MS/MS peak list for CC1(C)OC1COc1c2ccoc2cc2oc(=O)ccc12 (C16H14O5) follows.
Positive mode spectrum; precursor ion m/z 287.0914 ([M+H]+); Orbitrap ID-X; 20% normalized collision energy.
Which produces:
abundant: m/z 287.0914 [C16H15O5+], 203.0339 [C11H7O4+]
less abundant: m/z 85.0647 [C5H9O+], 59.0490 [C3H7O+], 57.0698 [C4H9+]
